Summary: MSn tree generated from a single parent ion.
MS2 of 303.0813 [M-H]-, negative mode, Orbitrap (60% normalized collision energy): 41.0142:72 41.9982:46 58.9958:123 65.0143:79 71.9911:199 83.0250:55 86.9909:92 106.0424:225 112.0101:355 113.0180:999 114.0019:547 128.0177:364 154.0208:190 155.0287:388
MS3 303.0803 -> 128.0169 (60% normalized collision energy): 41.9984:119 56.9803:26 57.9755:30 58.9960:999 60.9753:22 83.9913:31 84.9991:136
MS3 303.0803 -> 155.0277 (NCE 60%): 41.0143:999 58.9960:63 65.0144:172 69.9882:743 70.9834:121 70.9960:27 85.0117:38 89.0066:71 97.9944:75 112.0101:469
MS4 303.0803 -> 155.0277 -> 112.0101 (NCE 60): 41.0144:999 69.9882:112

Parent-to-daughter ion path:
C15H15N2O3S- -(C10H9NO2)-> C5H6NOS-
C15H15N2O3S- -(C9H8O2)-> C6H7N2OS- -(C2H3O)-> C4H4N2S-
formula	C15H16N2O3S
smiles	COc1ccc(CC(=O)Nc2nc(C)c(C(C)=O)s2)cc1
